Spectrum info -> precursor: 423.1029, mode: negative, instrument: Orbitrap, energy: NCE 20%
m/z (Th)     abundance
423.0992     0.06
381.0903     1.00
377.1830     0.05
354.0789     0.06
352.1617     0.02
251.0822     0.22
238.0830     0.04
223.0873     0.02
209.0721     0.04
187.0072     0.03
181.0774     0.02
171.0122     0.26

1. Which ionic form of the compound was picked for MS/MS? [M-H]-
2. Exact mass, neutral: 424.1093
3. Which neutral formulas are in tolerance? C21H18FN4O3P (+0.3 ppm), C18H27F2O3PS2 (-1.3 ppm), C25H19F3OS (-1.6 ppm), C22H20N2O5S (+2.1 ppm), C17H21ClN6O3S (+4.1 ppm); 129 CHNOPSFCl formulas within 5 ppm
4. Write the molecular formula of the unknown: C22H20N2O5S
5. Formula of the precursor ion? C22H19N2O5S-
6. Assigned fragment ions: 381.0903 C20H17N2O4S-; 251.0822 C15H11N2O2-; 209.0721 C13H9N2O-; 171.0122 C7H7O3S-
7. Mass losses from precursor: C2H2O (ketene) to 381.0903
8. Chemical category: Benzenoids > Benzene and substituted derivatives > Sulfanilides
9. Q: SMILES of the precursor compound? COc1ccc(S(=O)(=O)N(C(C)=O)c2ccccc2C=Cc2cc[n+]([O-])cc2)cc1
